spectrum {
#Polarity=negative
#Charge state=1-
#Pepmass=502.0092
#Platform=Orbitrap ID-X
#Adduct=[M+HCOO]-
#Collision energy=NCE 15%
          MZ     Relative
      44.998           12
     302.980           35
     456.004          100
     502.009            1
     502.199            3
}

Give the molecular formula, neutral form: C17H20BrN3O3S2. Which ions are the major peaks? 456.004 C17H19BrN3O3S2-. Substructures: sulfonamide; urea; benzene ring; piperazine; thiophene; aryl bromide. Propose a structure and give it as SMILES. CC(NC(=O)N1CCN(S(=O)(=O)c2cccc(Br)c2)CC1)c1cccs1.
